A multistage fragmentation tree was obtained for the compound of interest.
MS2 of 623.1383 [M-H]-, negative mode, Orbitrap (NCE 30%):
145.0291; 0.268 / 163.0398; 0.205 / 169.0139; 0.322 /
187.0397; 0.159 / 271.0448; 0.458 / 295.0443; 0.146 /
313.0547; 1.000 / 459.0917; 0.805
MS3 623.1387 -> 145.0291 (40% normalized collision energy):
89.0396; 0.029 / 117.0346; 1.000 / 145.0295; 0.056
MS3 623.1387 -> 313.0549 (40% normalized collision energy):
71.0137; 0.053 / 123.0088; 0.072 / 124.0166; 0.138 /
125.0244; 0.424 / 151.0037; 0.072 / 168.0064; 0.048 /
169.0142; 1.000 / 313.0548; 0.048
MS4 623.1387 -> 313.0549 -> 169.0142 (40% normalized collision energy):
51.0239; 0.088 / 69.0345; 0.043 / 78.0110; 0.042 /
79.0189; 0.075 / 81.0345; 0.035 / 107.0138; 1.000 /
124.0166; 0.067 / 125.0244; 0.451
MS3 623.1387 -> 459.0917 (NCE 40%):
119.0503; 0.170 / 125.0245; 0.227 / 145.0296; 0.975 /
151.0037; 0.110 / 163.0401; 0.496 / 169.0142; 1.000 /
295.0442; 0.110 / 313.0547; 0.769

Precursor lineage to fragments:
C31H27O14- -(C22H22O12)-> C9H5O2-
C31H27O14- -(C18H14O5)-> C13H13O9- -(C6H8O4)-> C7H5O5-
C31H27O14- -(C9H8O3)-> C22H19O11-
formula	C31H28O14
class	Phenylpropanoids and polyketides / Tannins
smiles	O=C(C=Cc1ccc(O)cc1)OCC1OC(OC(=O)c2cc(O)c(O)c(O)c2)C(OC(=O)C=Cc2ccc(O)cc2)C(O)C1O
